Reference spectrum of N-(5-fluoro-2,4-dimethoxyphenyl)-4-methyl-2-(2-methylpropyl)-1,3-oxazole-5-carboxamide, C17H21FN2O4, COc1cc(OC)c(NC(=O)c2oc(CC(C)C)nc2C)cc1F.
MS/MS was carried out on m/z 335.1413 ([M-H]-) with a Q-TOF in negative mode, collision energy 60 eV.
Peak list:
data = {
    140.015: 1000,
    138.092: (219, "C8H12NO-"),
    92.996: 216,
    81.022: (195, "C4H3NO-"),
    135.024: 175,
    177.020: 168,
    167.001: 147,
    102.035: (116, "C7H4N-"),
    215.077: 85,
    95.049: 35
}
CCS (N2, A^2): 197.3
